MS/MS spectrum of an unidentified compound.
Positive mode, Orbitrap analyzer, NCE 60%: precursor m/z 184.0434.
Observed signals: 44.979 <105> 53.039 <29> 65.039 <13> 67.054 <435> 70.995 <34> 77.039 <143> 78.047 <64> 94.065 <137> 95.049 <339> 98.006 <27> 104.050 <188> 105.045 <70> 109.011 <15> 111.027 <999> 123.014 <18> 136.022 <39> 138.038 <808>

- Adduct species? [M+H]+
- In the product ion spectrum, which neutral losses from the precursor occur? CH2O2 (formic acid (or H2O + CO)) to 138.038
- Formula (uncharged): C8H9NO2S
- SMILES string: n1csc2c1C(C(=O)O)CCC2
